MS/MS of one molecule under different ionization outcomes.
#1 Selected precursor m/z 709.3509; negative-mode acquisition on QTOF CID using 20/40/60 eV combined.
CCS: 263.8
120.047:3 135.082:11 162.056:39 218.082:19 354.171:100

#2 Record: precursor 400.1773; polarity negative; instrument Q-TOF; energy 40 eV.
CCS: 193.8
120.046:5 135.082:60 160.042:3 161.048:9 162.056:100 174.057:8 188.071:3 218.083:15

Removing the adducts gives 355.1791 from 709.3509 as [2M-H]-; 355.1791 from 400.1773 as [M+HCOO]-.
{"formula": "C21H25NO4", "fragments": "from the [M+HCOO]- precursor, 218.083 C12H12NO3-, 174.057 C10H8NO2-, 162.056 C9H8NO2-, 161.048 C9H7NO2-, 135.082 C9H11O-", "smiles": "Cc1ccc(C)c(OCC(O)COc2ccc3c(c2)NC(=O)CC3)c1C"}
